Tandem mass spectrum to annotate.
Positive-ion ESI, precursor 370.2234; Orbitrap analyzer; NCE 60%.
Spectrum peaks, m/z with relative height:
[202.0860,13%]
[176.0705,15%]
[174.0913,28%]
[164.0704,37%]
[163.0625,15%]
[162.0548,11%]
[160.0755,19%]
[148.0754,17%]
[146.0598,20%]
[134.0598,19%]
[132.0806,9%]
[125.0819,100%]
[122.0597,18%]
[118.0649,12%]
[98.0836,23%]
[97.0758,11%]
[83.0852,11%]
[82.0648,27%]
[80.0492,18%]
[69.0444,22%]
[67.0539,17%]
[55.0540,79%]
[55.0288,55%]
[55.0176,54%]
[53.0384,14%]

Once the [M+H]+ adduct is accounted for, M = 370.2234 - 1.0073 = 369.2161 Da.
There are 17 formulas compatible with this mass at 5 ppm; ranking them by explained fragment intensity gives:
C20H27N5O2 -1.0 ppm, 100%
C17H28FN5O3 -4.0 ppm, 98%
C11H29FN9O2P -1.3 ppm, 83%
C15H28ClN9 +1.4 ppm, 76%
The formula C20H27N5O2 best accounts for the observed fragments, at -1.0 ppm and RDBE 10.
Identify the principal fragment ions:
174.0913 C11H12NO+, loss of C9H16N4O
164.0704 C9H10NO2+, loss of C11H18N4
146.0598 C9H8NO+, loss of C11H20N4O
134.0598 C8H8NO+, loss of C12H20N4O
125.0819 C5H9N4+, loss of C15H19NO2
55.0540 C4H7+, loss of C16H21N5O2
55.0176 C3H3O+, loss of C17H25N5O
Substructures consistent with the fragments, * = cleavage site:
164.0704 *Oc1ccc2c(c1)CCC(=O)N2
146.0598 *c1ccc2c(c1)CCC(=O)N2
125.0819 *CCCCc1nnnn1*
55.0176 *CCC(*)=O
We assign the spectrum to cilostazol, formula C20H27N5O2, SMILES O=C1CCc2cc(OCCCCc3nnnn3C3CCCCC3)ccc2N1.
To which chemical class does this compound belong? Quinolones and derivatives
